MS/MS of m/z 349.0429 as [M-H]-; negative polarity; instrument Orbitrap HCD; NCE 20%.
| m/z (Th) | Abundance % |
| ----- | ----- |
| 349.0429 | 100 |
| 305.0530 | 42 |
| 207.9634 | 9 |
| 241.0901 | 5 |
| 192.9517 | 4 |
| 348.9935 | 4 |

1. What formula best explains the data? C13H16ClFN2O4S
2. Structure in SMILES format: O=C(O)CN1CCC(NS(=O)(=O)c2cc(F)cc(Cl)c2)CC1
3. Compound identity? 2-[4-(3-chloro-5-fluorobenzenesulfonamido)piperidin-1-yl]acetic acid
